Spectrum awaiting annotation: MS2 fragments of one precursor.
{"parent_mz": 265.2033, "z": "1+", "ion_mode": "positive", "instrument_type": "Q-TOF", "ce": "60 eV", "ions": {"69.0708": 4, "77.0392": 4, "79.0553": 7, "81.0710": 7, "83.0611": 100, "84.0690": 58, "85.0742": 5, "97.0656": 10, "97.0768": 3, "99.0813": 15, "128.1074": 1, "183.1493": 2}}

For [M+H]+ the neutral molecule weighs 265.2033 - 1.0073 = 264.1960.
Mass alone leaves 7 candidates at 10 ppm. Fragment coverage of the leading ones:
C11H25FN4O2 -0.5 ppm, 44%
C12H29N2O2P -2.4 ppm, 38%
C14H24N4O +3.8 ppm, 100%
C11H28N4OS -8.9 ppm, 38%
C7H21FN10 +9.7 ppm, 83%
C14H24N4O explains m/z 99.0813 as C6H11O+, a fragment for which C7H21FN10 has no subformula.
Fragment-based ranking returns C14H24N4O; error = +3.8 ppm, RDBE = 5.
Interpreting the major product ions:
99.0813 C6H11O+, loss of C8H14N4
97.0656 C6H9O+, loss of C8H16N4
84.0690 C4H8N2+, loss of C10H17N2O
83.0611 C4H7N2+, loss of C10H18N2O
81.0710 C6H9+, loss of C8H16N4O
79.0553 C6H7+, loss of C8H18N4O
77.0392 C6H5+, loss of C8H20N4O
It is 2-(1-methyl-1H-imidazol-2-yl)-1-[(oxan-4-yl)methyl]piperazine, C14H24N4O; SMILES string Cn1ccnc1C1CNCCN1CC1CCOCC1.
